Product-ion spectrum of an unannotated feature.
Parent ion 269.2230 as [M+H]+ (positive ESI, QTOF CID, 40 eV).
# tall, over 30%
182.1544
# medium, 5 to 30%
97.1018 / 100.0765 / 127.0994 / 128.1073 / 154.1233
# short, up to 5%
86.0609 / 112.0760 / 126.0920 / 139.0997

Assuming [M+H]+, what neutral mass results? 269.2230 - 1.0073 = 268.2157 Da.
Candidate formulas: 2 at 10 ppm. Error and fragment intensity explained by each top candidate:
C15H28N2O2 +2.4 ppm, 100%
C8H25FN8O +8.2 ppm, 2%
Going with C15H28N2O2 here - most fragments fit it, +2.4 ppm off, RDBE 3.
So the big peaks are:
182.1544 C11H20NO+, loss of morpholine (C4H9NO)
154.1233 C9H16NO+, loss of C6H13NO
128.1073 C7H14NO+, loss of C8H15NO
127.0994 C7H13NO+, loss of C8H16NO
100.0765 C5H10NO+, loss of C10H19NO; methylene-morpholinium
97.1018 C7H13+, loss of C8H16N2O2
86.0609 C4H8NO+, loss of C11H21NO
Substructure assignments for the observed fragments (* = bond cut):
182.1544 *CC(C)NC(=O)C(C)(C)C1CCC1
128.1073 *C(C)CN1CCOCC1
127.0994 *C(C)CN1CCOCC1
100.0765 *CN1CCOCC1
The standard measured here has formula C15H28N2O2 and structure CC(CN1CCOCC1)NC(=O)C(C)(C)C1CCC1.
